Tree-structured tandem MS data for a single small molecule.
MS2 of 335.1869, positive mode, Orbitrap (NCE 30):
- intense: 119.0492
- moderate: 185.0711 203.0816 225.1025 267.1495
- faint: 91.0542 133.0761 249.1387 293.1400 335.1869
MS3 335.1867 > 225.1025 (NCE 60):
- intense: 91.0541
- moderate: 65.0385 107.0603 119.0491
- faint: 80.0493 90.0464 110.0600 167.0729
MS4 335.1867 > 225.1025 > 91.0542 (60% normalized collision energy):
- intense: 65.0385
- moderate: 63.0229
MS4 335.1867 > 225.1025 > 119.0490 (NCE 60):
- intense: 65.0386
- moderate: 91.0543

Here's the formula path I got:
C20H23N4O+ -(C6H10N2)-> C14H13N2O+ -(C7H6N2O)-> C7H7+
C20H23N4O+ -(C6H10N2)-> C14H13N2O+ -(C6H6N2)-> C8H7O+
1. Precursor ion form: [M+H]+
2. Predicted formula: C20H22N4O
3. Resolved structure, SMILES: CC(C)N(Cc1ccccn1)C(=O)c1cccc(Cn2ccnc2)c1
4. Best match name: 3-[(1H-imidazol-1-yl)methyl]-N-(propan-2-yl)-N-[(pyridin-2-yl)methyl]benzamide
